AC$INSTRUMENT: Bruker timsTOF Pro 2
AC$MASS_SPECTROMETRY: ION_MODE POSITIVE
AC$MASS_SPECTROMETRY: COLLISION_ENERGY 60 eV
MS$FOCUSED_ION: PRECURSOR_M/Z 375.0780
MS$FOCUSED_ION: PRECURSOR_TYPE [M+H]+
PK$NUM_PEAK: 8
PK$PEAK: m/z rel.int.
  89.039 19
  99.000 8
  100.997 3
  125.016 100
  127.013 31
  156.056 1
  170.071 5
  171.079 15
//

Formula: C18H16Cl2N4O. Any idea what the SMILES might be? c1cc(-n2nc(C)cc2C)nc(C(=O)NCc2ccc(Cl)cc2)c1Cl.
